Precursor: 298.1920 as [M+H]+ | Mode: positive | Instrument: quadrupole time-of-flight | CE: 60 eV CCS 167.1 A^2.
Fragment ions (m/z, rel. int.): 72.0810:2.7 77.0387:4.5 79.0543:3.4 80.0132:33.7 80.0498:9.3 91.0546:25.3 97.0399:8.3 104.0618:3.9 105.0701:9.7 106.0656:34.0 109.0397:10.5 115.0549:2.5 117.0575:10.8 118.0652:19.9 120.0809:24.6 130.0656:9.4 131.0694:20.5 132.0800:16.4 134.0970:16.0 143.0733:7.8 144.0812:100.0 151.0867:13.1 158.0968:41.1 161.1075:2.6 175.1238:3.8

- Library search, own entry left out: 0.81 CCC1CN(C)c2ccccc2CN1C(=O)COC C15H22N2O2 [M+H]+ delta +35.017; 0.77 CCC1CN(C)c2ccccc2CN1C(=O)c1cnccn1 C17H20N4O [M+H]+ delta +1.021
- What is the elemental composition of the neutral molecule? C18H23N3O
- Annotate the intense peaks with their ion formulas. 158.0968 C11H12N+; 144.0812 C10H10N+; 106.0656 C7H8N+
- Peaks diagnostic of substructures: 91.0546 = benzyl/tropylium
- Exam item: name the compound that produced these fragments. 1-(3-ethyl-1-methyl-2,3,4,5-tetrahydro-1H-1,4-benzodiazepine-4-carbonyl)cyclobutane-1-carbonitrile
- Elucidated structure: CCC1CN(C)c2ccccc2CN1C(=O)C1(C#N)CCC1
